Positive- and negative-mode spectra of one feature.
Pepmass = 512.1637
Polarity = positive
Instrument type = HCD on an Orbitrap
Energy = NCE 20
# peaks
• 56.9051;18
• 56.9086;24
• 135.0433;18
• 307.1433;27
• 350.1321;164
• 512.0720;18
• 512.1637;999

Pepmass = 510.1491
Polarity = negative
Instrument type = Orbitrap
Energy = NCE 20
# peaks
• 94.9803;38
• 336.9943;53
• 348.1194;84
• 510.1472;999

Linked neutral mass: 511.1564 from 512.1637 as [M+H]+; 511.1564 from 510.1491 as [M-H]-
- Molecular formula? C29H25N3O4S
- Write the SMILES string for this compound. Cc1ccccc1C(=O)N1CCc2cc(-c3nc(NC(=O)Cc4ccc5c(c4)OCO5)sc3C)ccc21
